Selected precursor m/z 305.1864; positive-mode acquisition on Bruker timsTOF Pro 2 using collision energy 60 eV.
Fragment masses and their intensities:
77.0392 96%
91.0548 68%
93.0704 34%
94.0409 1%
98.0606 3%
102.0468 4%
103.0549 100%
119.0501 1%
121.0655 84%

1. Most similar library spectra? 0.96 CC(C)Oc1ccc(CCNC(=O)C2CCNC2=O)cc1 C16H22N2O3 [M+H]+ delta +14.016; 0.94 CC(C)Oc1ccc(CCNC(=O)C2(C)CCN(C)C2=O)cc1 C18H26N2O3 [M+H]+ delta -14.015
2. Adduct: [M+H]+
3. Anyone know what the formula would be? C17H24N2O3
4. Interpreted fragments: 121.0655 C8H9O+, 103.0549 C8H7+, 93.0704 C7H9+, 91.0548 C7H7+, 77.0392 C6H5+
5. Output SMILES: C1(C)(C(=O)NCCc2ccc(OC(C)C)cc2)CCNC1=O
